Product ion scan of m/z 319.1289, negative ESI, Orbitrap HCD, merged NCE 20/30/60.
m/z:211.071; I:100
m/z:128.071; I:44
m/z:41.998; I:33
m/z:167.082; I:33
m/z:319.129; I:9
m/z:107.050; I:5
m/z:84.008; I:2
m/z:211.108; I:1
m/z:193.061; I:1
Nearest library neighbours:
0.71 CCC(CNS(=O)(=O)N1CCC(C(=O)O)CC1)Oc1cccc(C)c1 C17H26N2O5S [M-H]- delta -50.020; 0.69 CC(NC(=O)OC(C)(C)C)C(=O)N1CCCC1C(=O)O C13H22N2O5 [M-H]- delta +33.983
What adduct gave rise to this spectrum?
[M-H]-
Enter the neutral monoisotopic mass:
320.1372
Possible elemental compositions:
C17H21FN2OS (+1.0 ppm), C14H22F2N2O2S (-2.6 ppm), C16H20N2O5 (-3.3 ppm), C20H20N2S (+4.6 ppm), C16H26ClFOS (-4.7 ppm); 23 CHNOPSFCl formulas within 5 ppm
So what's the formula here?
C16H20N2O5
Which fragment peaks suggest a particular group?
41.998 = cyanate
Substructure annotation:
carboxylic acid; amide; carbamate; benzene ring; pyrrolidine
Elucidated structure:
CC1(C(=O)O)CCCN1C(=O)CNC(=O)OCc1ccccc1
